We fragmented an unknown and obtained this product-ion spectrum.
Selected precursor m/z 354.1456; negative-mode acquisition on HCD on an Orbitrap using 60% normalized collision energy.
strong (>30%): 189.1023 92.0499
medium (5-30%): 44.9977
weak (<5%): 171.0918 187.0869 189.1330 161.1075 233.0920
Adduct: [M+HCOO]-
Formula: C18H19N3O2
Smiles: Cc1ccc(NC(=O)Nc2ccccc2)cc1N1CCCC1=O
